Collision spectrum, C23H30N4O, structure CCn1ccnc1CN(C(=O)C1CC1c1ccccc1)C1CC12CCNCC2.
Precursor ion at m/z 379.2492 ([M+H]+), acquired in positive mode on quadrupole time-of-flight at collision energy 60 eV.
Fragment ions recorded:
       m/z     Height
=====================
    81.045         40
    91.055         12
    97.077          8
   109.077        100
   115.055         19
   117.070         26
   127.055         66
   145.066          6
Collision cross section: 193.3
